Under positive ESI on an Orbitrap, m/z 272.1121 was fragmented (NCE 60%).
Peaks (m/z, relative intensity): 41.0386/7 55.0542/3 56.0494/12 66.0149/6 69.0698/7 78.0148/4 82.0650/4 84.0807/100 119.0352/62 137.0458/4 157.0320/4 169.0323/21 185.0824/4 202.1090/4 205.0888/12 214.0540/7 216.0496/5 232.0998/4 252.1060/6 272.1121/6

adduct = [M+H]+
formula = C11H12F3N5
smiles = FC(F)(F)c1nc(N2CCCCC2)c2[nH]cnc2n1
